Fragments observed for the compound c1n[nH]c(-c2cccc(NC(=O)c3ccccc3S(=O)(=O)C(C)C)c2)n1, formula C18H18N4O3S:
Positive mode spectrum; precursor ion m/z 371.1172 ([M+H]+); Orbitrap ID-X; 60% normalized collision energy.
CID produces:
85.0103;0.03
97.0104;0.11
104.0254;0.10
105.0332;0.05
113.0053;0.07
121.0282;0.04
125.0053;0.03
141.0004;0.07
151.9926;0.02
168.9954;1.00
